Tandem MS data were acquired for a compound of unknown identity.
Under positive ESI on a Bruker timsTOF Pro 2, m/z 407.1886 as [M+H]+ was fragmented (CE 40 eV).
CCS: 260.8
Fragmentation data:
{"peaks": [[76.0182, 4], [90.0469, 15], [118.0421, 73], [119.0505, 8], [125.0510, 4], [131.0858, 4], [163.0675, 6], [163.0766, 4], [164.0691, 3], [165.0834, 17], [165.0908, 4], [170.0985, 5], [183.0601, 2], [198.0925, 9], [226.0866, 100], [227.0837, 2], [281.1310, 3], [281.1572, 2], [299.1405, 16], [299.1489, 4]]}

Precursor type [M+H]+; M(neutral) = 407.1886 - 1.0073 = 406.1813 Da.
Of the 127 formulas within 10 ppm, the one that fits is C23H23FN4O2 (+2.0 ppm, RDBE 14).
Going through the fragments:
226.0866 C14H12NO2+, loss of C9H12FN3
165.0834 C9H10FN2+, loss of C14H14N2O2
163.0675 C9H8FN2+, loss of C14H16N2O2
125.0510 C6H6FN2+, loss of C17H18N2O2
76.0182 C5H2N+, loss of C18H22FN3O2
These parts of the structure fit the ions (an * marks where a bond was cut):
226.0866 *C(=O)c1cccc(COc2ccc(C)nc2)c1
165.0834 *C1CCN(c2ncccc2F)C1
163.0675 *C1CCN(c2ncccc2F)C1
Structure: C1C(NC(=O)c2cccc(COc3ccc(C)nc3)c2)CCN1c1ncccc1F (C23H23FN4O2).
